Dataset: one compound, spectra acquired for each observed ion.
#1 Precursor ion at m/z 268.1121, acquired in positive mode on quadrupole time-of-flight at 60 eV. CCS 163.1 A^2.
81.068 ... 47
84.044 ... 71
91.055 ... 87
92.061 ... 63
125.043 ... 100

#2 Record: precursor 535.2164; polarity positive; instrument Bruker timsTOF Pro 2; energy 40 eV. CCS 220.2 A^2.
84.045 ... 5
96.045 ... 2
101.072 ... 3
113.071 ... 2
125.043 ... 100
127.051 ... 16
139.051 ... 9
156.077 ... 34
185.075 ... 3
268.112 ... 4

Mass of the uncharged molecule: 267.1048 from 268.1121 as [M+H]+; 267.1046 from 535.2164 as [2M+H]+.
Which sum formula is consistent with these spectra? C12H17N3O2S
Which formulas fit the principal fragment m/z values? from the [M+H]+ precursor, 125.043 C7H9S+, 84.044 C4H6NO+
Elucidated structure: CCc1ccc(CNC(=O)NC2CNC(=O)C2)s1
Compound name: 3-[(5-ethylthiophen-2-yl)methyl]-1-(5-oxopyrrolidin-3-yl)urea
